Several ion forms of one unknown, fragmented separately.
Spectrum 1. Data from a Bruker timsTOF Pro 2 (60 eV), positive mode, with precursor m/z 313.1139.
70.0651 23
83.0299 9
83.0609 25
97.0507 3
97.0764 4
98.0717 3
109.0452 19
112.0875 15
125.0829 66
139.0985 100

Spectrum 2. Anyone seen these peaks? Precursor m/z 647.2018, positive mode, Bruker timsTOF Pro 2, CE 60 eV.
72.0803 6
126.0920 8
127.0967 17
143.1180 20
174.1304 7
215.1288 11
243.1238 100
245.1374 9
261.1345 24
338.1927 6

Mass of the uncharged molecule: 312.1066 from 313.1139 as [M+H]+, 312.1063 from 647.2018 as [2M+Na]+.
{"formula": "C13H17FN4O2S", "fragments": "from the [M+H]+ precursor, 112.0875 C5H10N3+; 109.0452 C7H6F+", "smiles": "Cc1cc(S(=O)(=O)Nc2nc(C(C)C)nn2C)ccc1F"}
